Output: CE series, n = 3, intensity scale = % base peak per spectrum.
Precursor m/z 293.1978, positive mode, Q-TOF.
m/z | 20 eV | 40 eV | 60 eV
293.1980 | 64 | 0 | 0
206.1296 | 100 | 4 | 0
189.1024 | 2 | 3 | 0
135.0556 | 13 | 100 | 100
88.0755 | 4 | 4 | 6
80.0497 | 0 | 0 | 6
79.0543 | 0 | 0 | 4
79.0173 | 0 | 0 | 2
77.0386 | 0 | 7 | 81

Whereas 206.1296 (C11H16N3O+) is the most intense fragment under gentle conditions, 135.0556 (C7H7N2O+) prevails under harsh ones.
Q: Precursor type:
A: [M+H]+
Q: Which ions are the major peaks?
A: 206.1296 C11H16N3O+, 135.0556 C7H7N2O+
Q: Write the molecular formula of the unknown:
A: C15H24N4O2
Q: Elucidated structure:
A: CC(C)(CNC(=O)c1cc(C2CC2)[nH]n1)N1CCOCC1
